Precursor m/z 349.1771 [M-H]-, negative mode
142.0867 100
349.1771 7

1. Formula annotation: C18H26N2O5
2. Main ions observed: 142.0867 C7H12NO2-
3. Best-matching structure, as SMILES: c1c(OC)cccc1C(CNC(=O)N1CCC(C)(C(=O)O)CC1)OC
4. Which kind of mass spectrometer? Orbitrap ID-X
5. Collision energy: stepped or merged NCE 15/20/60
